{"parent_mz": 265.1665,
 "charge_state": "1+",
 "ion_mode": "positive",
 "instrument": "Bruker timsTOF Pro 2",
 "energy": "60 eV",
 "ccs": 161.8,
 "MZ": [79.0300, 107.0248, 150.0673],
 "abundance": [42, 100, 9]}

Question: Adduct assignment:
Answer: [M+H]+
Question: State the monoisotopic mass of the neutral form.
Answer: 264.1586
Question: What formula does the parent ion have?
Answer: C13H21N4O2+
Question: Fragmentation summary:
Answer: 150.0673 C7H8N3O+, 107.0248 C5H3N2O+, 79.0300 C4H3N2+
Question: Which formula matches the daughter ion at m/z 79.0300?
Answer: C4H3N2+
Question: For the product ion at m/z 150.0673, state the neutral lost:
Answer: C6H13NO
Question: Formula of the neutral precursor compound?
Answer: C13H20N4O2
Question: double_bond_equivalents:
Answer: 6
Question: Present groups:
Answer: amide; tertiary amine; morpholine; pyrimidine
Question: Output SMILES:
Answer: CC1(C)COCCN1CCNC(=O)c1cncnc1
